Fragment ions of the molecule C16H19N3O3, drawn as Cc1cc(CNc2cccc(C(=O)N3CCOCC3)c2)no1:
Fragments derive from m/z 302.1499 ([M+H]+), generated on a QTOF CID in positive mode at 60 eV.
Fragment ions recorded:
Abundant: 77.0388 [C6H5+]; 92.0497 [C6H6N+]; 93.0572 [C6H7N+]; 97.0526 [C5H7NO+]; 104.0499 [C7H6N+]; 106.0655 [C7H8N+]; 117.0576 [C8H7N+]; 132.0452 [C8H6NO+]; 143.0610 [C9H7N2+]; 144.0685 [C9H8N2+]; 172.0635 [C10H8N2O+]. Less abundant: 78.0343 [C5H4N+]; 79.0544 [C6H7+]; 91.0419 [C6H5N+]; 116.0499 [C8H6N+]; 120.0446 [C7H6NO+].
Ion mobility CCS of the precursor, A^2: 168.5
